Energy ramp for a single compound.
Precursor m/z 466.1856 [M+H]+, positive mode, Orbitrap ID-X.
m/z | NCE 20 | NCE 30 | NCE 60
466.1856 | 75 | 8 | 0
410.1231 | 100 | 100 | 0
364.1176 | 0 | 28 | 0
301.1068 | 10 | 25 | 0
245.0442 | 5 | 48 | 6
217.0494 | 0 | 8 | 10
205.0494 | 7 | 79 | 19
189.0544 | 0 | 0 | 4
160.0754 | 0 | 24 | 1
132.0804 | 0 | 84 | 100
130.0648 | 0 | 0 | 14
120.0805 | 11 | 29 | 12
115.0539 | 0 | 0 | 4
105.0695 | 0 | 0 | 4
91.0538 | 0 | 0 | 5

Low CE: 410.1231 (C22H20NO7+) most intense. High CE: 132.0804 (C9H10N+) most intense.
1. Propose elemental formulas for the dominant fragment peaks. 410.1231 C22H20NO7+; 364.1176 C21H18NO5+; 301.1068 C17H17O5+; 245.0442 C13H9O5+; 217.0494 C12H9O4+; 205.0494 C11H9O4+; 160.0754 C10H10NO+; 132.0804 C9H10N+
2. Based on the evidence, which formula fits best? C26H27NO7
3. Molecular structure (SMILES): C(c1ccccc1)C(NC(=O)COc1cc2c(c3oc(=O)cc(C)c13)CCC(C)(C)O2)C(=O)O
